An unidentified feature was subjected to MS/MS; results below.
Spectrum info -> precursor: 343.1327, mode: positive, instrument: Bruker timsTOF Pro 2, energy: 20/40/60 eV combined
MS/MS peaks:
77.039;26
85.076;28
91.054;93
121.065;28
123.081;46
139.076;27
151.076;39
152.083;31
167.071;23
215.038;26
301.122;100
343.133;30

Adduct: [M+H]+
Formula: C15H22N2O5S
Smiles: COc1cc(S(=O)(=O)N2CCN(C(C)=O)CC2)c(OC)cc1C
